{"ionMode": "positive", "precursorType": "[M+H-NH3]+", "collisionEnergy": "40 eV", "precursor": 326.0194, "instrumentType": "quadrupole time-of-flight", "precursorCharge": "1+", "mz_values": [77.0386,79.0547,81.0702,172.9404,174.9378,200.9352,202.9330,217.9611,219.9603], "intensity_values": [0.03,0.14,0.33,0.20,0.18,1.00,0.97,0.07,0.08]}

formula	C14H16BrFN2O2
smiles	NC(=O)C1(CNC(=O)c2cc(F)cc(Br)c2)CCCC1
